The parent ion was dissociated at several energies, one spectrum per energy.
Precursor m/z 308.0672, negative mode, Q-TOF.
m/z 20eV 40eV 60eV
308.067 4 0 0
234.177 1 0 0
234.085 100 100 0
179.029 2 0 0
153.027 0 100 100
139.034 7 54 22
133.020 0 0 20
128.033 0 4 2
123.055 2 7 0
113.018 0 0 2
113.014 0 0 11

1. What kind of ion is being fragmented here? [M-H]-
2. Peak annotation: 139.034 C6H7N2S-
3. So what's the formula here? C14H13F2N3OS
4. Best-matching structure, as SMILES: c1cc(F)c(F)cc1NC(=O)CSc1nc(C)cc(C)n1
